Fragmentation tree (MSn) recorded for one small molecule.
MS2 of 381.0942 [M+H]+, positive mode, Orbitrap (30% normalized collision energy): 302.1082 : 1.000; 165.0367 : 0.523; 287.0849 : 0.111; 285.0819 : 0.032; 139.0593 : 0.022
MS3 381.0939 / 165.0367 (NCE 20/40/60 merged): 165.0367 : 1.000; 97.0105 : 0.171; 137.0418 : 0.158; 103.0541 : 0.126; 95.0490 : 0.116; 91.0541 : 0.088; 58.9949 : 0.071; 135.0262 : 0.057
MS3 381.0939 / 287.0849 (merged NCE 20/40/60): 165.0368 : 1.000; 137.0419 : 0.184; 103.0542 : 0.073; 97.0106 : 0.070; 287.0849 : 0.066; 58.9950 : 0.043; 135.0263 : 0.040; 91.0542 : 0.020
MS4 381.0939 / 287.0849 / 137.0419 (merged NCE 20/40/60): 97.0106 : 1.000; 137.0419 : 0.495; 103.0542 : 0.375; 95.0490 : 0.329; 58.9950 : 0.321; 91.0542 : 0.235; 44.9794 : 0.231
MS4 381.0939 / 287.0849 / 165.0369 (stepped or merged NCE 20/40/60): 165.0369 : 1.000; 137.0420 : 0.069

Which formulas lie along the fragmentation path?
C17H21N2O4S2+, minus C8H12N2O3S gives C9H9OS+
C17H21N2O4S2+, minus C2H6O2S gives C15H15N2O2S+, minus C7H6N2O2 gives C8H9S+
C17H21N2O4S2+, minus C2H6O2S gives C15H15N2O2S+, minus C6H6N2O gives C9H9OS+
- Formula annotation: C17H20N2O4S2
- Candidate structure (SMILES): COc1ccc(NC(=O)c2csc3c2CCCC3)cc1NS(C)(=O)=O
